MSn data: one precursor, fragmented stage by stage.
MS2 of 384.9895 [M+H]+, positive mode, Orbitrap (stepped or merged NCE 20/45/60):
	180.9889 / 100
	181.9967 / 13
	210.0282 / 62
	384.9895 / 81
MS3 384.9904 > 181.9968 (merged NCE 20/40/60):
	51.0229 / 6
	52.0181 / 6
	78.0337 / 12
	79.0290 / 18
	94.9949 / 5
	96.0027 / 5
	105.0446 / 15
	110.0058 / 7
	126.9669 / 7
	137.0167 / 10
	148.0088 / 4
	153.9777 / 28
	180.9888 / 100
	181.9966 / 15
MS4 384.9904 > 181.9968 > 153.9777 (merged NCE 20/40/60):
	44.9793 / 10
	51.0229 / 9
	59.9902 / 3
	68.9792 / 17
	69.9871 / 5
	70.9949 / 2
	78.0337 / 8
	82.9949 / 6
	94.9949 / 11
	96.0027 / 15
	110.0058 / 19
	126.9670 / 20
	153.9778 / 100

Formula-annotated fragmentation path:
C15H14ClN2O2S3+ -(C8H8ClO2S)-> C7H6N2S2+ -(CH2N)-> C6H4NS2+
Question: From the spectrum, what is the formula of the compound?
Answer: C15H13ClN2O2S3
Question: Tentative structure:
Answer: CCSc1nc2ccc(NS(=O)(=O)c3ccccc3Cl)cc2s1
Question: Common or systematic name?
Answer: 2-CHLORO-N-[2-(ETHYLSULFANYL)-1,3-BENZOTHIAZOL-6-YL]BENZENE-1-SULFONAMIDE
